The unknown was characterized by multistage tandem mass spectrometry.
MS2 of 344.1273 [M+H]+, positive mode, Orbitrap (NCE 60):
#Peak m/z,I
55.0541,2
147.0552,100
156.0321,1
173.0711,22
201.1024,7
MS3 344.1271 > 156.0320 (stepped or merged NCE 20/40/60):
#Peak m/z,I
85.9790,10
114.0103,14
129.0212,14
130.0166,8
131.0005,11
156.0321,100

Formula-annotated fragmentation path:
C17H19ClN5O+ -(C11H12N2O)-> C6H7ClN3+
- Predicted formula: C17H18ClN5O
- 2D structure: CN(c1ncc(Cl)cn1)C1CCN(c2nc3ccccc3o2)CC1
